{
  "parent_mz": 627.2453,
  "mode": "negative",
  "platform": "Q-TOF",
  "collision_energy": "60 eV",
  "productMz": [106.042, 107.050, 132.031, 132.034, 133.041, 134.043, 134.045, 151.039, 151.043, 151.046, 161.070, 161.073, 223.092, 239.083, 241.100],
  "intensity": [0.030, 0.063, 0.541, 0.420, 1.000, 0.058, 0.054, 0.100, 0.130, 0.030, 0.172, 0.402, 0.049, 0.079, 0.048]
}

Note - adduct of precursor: [2M-H]-. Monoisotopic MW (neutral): 314.1267. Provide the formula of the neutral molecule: C17H18N2O4. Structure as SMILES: CCOc1ccc(C#N)cc1NC(=O)C1CC=CCC1C(=O)O. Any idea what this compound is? 6-[(5-cyano-2-ethoxyphenyl)carbamoyl]cyclohex-3-ene-1-carboxylic acid.
